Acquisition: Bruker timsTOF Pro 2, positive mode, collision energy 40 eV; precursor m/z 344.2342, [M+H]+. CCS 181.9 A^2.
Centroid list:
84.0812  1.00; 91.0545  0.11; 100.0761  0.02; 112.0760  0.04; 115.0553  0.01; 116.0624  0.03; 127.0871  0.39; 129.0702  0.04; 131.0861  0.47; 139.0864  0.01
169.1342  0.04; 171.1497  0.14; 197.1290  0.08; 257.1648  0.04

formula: C20H29N3O2
rdbe: 8
smiles: O=C(NCC1CC1c1ccccc1)N1CCCC1CN1CCOCC1
